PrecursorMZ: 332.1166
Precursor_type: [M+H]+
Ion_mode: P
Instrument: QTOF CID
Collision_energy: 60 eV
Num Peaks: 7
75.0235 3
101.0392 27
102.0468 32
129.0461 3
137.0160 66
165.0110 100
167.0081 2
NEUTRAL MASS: 331.1088
FRAGMENTS: 165.0110 C9H6ClO+, 137.0160 C8H6Cl+, 102.0468 C8H6+, 101.0392 C8H5+
FORMULA: C17H18ClN3O2
SMILES: COC1CC(c2ncc[nH]2)N(Cc2c(Cl)oc3ccccc23)C1
